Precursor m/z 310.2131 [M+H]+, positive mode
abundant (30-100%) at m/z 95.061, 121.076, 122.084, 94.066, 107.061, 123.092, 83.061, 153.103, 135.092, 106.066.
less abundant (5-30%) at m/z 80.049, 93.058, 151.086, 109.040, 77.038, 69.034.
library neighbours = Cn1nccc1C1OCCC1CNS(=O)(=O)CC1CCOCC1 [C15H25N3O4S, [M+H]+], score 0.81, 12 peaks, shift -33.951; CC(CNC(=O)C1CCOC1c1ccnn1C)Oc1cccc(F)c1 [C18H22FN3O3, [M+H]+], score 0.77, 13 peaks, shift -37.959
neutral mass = 309.2052
formula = C16H27N3O3
fragments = 122.084 C7H10N2+; 121.076 C7H9N2+; 95.061 C5H7N2+
smiles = CCC(CC)(CNC(=O)C1CCOC1c1ccnn1C)OC
instrument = Bruker timsTOF Pro 2
collision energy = 60 eV
ccs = 180.7
